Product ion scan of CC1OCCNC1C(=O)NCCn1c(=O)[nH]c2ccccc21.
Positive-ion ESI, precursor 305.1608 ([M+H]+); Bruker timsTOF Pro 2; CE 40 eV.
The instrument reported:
| m/z | rel. int. | ion |
|---|---|---|
| 72.081 | 40 | C4H10N+ |
| 80.050 | 26 | C5H6N+ |
| 82.065 | 114 | C5H8N+ |
| 100.076 | 896 | C5H10NO+ |
| 119.061 | 114 | C7H7N2+ |
| 128.071 | 50 | C6H10NO2+ |
| 161.071 | 999 | C9H9N2O+ |
| 178.098 | 133 | C9H12N3O+ |
CCS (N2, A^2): 168.9
